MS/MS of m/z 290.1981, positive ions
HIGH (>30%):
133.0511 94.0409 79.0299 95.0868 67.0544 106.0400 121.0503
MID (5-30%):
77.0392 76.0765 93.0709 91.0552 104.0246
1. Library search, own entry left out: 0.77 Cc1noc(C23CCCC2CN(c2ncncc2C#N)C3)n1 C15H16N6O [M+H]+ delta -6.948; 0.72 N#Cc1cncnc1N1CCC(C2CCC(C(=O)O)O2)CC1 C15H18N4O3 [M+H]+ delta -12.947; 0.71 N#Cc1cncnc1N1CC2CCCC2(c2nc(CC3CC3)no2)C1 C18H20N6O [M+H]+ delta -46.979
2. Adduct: [M+H]+
3. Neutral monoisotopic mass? 289.1903
4. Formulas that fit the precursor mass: C15H23N5O (+1.9 ppm), C14H27NO5 (+6.6 ppm), C12H27N5OS (-9.7 ppm); 8 CHNOPSFCl formulas within 10 ppm
5. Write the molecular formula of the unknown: C15H23N5O
6. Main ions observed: 133.0511 C6H5N4+; 94.0409 C4H4N3+; 79.0299 C4H3N2+
7. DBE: 7
8. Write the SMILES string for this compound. N(C)(CCO)C1(CNc2nccnc2C#N)CCCCC1
9. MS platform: Bruker timsTOF Pro 2
10. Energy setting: 60 eV
11. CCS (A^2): 168.4
